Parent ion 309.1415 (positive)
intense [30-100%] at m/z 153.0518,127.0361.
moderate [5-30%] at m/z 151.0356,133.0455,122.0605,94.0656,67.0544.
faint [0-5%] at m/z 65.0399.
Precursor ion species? [M+H]+. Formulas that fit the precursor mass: C11H16N8O3 (-1.0 ppm), C16H18F2N2O2 (+1.9 ppm), C16H21FN2OS (-5.3 ppm), C12H25N2O3PS (+6.1 ppm), C9H15F3N8O (+6.9 ppm); 33 CHNOPSFCl formulas within 10 ppm. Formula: C16H18F2N2O2. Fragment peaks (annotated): 153.0518 C9H7F2+; 127.0361 C7H5F2+; 94.0656 C6H8N+. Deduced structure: c1cc(F)cc(F)c1CC(O)CNC(=O)C1(C#N)CCCC1. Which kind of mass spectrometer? Bruker timsTOF Pro 2. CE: 40 eV. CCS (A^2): 170.5.
